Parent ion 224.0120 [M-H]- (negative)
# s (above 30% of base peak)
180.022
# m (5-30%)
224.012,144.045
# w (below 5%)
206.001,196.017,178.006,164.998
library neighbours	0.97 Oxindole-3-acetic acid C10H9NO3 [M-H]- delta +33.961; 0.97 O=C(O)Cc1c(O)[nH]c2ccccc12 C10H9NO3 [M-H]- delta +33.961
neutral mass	225.0193
candidate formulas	C10H8ClNO3 (0.0 ppm), C8H10ClF2NS (+1.0 ppm), C5H5F2N3O5 (-2.0 ppm), C8H4FN3O4 (+3.1 ppm), C6H9FNO5P (-4.3 ppm); 9 CHNOPSFCl formulas within 5 ppm
formula	C10H8ClNO3
neutral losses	CO2 (carbon dioxide) to 180.022
smiles	O=C(O)CC1C(=O)Nc2ccc(Cl)cc21
instrument	Orbitrap ID-X
collision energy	merged NCE 20/30/60
